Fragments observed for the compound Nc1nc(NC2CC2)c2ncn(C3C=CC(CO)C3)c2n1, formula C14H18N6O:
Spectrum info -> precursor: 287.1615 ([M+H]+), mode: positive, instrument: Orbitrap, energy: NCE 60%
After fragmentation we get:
'58.065','30' | '67.054','12' | '77.038','3' | '79.054','83' | '95.049','17' | '105.045','4' | '107.035','3' | '109.051','22' | '122.071','5' | '134.046','41' | '136.062','4' | '137.046','3' | '147.066','5' | '149.082','14' | '150.065','100' | '163.073','7' | '164.093','11' | '174.078','60' | '175.073','3' | '191.104','92'.
